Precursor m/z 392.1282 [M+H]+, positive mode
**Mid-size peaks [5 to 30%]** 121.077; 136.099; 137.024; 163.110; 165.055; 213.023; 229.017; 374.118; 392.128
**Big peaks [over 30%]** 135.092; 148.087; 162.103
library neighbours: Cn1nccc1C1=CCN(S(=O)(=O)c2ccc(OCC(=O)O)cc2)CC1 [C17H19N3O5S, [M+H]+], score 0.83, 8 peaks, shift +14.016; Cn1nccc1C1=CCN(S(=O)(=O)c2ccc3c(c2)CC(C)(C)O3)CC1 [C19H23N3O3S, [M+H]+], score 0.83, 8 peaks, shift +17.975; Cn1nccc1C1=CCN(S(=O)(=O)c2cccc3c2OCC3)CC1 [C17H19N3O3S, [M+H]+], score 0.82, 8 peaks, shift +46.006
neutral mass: 391.1202
formula: C18H21N3O5S
precursor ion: C18H22N3O5S+
fragments: 162.103 C9H12N3+, 148.087 C8H10N3+, 137.024 C7H5O3+, 135.092 C8H11N2+, 121.077 C7H9N2+
smiles: CCOc1ccc(S(=O)(=O)N2CC=C(c3ccnn3C)CC2)cc1C(=O)O
instrument: Bruker timsTOF Pro 2
collision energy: 40 eV
ccs: 192.5
